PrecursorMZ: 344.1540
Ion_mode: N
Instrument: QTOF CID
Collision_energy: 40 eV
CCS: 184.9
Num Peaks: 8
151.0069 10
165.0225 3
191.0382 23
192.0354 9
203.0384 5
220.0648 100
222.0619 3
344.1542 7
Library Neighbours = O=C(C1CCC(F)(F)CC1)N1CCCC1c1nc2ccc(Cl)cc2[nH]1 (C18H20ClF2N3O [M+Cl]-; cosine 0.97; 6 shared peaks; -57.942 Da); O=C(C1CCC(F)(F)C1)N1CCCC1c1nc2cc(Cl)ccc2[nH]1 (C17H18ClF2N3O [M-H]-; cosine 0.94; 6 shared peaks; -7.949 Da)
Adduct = [M-H]-
Formula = C19H24ClN3O
Fragments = 220.0648 C11H11ClN3-, 203.0384 C11H8ClN2-, 192.0354 C9H7ClN3-, 191.0382 C10H8ClN2-, 151.0069 C7H4ClN2-
Smiles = CC1CCCC(C(=O)N2CCCC2c2nc3cc(Cl)ccc3[nH]2)C1
Name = 5-chloro-2-[1-(3-methylcyclohexanecarbonyl)pyrrolidin-2-yl]-1H-1,3-benzodiazole
